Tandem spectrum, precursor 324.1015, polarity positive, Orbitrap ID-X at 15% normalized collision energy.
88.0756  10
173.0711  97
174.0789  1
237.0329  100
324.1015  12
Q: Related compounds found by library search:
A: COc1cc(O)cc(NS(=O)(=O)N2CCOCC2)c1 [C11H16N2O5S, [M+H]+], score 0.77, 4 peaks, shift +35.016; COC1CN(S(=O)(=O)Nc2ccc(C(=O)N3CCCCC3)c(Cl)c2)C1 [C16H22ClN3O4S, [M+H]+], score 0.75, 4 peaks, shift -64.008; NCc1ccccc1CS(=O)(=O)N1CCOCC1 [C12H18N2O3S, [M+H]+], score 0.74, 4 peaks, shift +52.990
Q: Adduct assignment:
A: [M+H]+
Q: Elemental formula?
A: C14H17N3O4S
Q: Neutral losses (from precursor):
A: C4H9NO (morpholine) to 237.0329
Q: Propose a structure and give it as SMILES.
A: C1COCCN1S(=O)(=O)Nc1cccc2ccc(OC)nc12
